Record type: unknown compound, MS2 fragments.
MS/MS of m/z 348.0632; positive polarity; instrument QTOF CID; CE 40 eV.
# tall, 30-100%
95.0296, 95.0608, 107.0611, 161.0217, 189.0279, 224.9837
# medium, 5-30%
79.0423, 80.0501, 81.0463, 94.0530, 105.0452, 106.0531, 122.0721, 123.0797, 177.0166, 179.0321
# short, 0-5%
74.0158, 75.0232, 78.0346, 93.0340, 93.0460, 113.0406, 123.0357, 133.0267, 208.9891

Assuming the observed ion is [M+H]+, M is 348.0632 - 1.0073 = 347.0559 Da.
Entry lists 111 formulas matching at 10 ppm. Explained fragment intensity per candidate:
C15H10FN3O6 +1.6 ppm, 100%
C12H11F2N3O7 -1.7 ppm, 100%
C13H12F3N3O3S +2.2 ppm, 100%
Candidates C13H12F3N3O3S and C15H10FN3O6 share identical fragment coverage; final call C13H12F3N3O3S (+2.2 ppm, RDBE 8).
Fragment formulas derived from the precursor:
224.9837 C7H4F3O3S+, loss of C6H9N3
161.0217 C7H4F3O+, loss of C6H9N3O2S
105.0452 C6H5N2+, loss of C7H8F3NO3S
95.0608 C5H7N2+, loss of C8H6F3NO3S
94.0530 C5H6N2+, loss of C8H7F3NO3S
Identified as 3-{1-[4-(trifluoromethoxy)benzenesulfonyl]azetidin-3-yl}-1H-pyrazole (C13H12F3N3O3S); SMILES: O=S(=O)(c1ccc(OC(F)(F)F)cc1)N1CC(c2cc[nH]n2)C1
